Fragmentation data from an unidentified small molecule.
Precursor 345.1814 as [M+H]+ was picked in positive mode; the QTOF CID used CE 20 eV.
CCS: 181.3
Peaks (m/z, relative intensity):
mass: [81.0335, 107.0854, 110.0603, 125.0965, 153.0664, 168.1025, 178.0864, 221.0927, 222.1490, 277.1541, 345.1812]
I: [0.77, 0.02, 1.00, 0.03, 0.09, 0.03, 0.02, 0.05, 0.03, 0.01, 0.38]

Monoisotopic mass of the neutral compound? 344.1736. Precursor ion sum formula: C19H25N2O4+. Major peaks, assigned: 153.0664 C7H9N2O2+, 110.0603 C6H8NO+, 81.0335 C5H5O+. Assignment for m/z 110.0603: C6H8NO+. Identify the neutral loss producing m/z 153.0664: C12H16O2. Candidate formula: C19H24N2O4. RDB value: 9. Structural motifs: urea; furan. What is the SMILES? O=C(NC1CCCC2OCCC12)N(Cc1ccco1)Cc1ccco1.
